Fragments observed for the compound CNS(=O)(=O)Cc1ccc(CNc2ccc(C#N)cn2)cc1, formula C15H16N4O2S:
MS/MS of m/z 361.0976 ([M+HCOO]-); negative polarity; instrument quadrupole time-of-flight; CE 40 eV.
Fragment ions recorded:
64.9710 ... 7 / 91.0327 ... 7 / 92.9884 ... 7 / 92.9913 ... 8 / 93.9973 ... 65 / 116.0268 ... 11 / 118.0411 ... 78 / 132.0816 ... 13 / 220.0880 ... 100 / 222.1063 ... 4 / 315.0928 ... 2
